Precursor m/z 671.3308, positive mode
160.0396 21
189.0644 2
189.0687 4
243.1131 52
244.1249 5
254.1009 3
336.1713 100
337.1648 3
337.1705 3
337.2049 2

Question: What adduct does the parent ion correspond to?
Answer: [2M+H]+
Question: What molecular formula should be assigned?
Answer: C20H21N3O2
Question: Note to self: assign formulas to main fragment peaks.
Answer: 336.1713 C20H22N3O2+, 243.1131 C14H15N2O2+, 160.0396 C9H6NO2+
Question: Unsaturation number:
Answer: 12
Question: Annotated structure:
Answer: Cc1nc2c(C(=O)N3CCCC(Nc4ccccc4)C3)cccc2o1
Question: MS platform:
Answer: Bruker timsTOF Pro 2
Question: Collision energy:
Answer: 40 eV
Question: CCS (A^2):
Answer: 244.4
